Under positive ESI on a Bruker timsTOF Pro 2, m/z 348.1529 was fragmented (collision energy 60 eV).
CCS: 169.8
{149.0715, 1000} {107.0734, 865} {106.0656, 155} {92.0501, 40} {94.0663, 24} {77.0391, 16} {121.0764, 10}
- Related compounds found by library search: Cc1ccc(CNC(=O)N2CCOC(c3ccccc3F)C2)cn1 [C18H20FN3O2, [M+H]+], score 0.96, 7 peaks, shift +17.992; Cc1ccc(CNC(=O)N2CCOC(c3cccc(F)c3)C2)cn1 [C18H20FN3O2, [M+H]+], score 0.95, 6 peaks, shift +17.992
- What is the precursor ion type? [M+H]+
- What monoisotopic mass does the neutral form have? 347.1445
- Candidate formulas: C10H26N3O8P (-0.4 ppm), C18H19F2N3O2 (+3.1 ppm), C14H26N3O3PS (+6.8 ppm), C10H21N9O3S (-9.2 ppm), C12H24ClF2N3O4 (+9.5 ppm); 62 CHNOPSFCl formulas within 10 ppm
- Neutral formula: C18H19F2N3O2
- In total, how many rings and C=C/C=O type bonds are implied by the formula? 10
- SMILES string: Cc1ccc(CNC(=O)N2CCOC(c3ccc(F)c(F)c3)C2)cn1
